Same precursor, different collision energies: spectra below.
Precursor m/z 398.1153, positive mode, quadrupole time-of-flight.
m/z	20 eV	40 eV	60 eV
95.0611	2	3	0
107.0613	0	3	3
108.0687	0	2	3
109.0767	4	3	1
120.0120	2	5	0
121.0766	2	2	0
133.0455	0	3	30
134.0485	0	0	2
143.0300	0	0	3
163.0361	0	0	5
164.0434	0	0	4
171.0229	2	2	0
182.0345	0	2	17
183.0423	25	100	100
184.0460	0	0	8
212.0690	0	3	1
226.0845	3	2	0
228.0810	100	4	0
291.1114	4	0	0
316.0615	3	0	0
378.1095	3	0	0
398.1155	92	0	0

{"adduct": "[M+H]+", "fragments": "183.0423 C10H6F3+", "formula": "C18H18F3N3O2S", "smiles": "Cn1cc(C2CS(=O)(=O)CCN2CC#Cc2ccc(C(F)(F)F)cc2)cn1"}
